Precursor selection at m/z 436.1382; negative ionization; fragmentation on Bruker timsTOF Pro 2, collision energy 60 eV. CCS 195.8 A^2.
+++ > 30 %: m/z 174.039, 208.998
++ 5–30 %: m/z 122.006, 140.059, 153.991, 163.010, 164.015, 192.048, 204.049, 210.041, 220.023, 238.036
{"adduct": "[M+HCOO]-", "candidate_formulas": "C19H25N3O2S2 (+3.0 ppm), C11H21N9O5S (+3.5 ppm), C19H17F4N5 (-5.1 ppm); 117 CHNOPSFCl formulas within 10 ppm", "formula": "C19H25N3O2S2", "fragments": "238.036 C11H12NOS2-; 204.049 C11H10NOS-; 174.039 C10H8NS-", "smiles": "CCN(CC(=O)NC(C)C)C(=O)c1c(-n2cccc2)sc2c1CCSC2"}
